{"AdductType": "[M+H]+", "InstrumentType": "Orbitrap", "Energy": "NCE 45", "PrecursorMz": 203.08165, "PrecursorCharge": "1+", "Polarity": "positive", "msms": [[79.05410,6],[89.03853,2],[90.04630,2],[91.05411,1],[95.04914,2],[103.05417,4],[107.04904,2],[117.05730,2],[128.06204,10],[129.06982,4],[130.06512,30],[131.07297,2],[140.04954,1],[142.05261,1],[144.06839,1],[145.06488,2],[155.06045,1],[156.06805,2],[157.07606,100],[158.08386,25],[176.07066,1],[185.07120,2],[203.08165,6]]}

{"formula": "C11H10N2O2", "smiles": "O=C(O)Cc1ccc(-n2cccn2)cc1"}
